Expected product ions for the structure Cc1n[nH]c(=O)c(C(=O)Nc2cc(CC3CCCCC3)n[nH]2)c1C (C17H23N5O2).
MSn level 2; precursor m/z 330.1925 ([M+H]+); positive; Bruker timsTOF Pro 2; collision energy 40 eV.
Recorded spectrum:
strong (>30%): 151.051 [C7H7N2O2+] 180.150 [C10H18N3+] 312.183 [C17H22N5O+]
medium (5-30%): 95.050 216.089 [C10H10N5O+] 229.097 230.103 [C11H12N5O+]
weak (<5%): 77.040 84.057 [C3H6N3+] 123.056 [C6H7N2O+] 169.061 330.194 [C17H24N5O2+]
Ion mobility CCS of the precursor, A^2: 186.7
